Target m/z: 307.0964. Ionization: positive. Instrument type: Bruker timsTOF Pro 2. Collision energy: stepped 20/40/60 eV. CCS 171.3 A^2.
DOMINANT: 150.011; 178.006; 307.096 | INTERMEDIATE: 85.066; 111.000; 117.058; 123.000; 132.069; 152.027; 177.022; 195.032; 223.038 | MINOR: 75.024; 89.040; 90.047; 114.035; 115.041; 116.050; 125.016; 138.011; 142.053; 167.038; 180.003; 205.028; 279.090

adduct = [M+H]+
candidate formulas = C14H15ClN4O2 (+2.5 ppm), C9H20FO8P (+3.7 ppm), C17H19FS2 (-6.9 ppm); 63 CHNOPSFCl formulas within 10 ppm
formula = C14H15ClN4O2
smiles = CC1(NC(=O)c2cn(-c3ccccc3Cl)nn2)CCOC1
